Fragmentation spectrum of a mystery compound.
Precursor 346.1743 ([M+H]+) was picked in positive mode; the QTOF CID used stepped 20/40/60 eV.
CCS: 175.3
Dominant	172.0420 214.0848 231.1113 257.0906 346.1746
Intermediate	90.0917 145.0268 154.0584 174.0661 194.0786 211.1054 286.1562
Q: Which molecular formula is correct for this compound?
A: C16H22F3N3O2
Q: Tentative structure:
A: CCC(CO)NC(=O)NC1CCN(c2ccccc2C(F)(F)F)C1
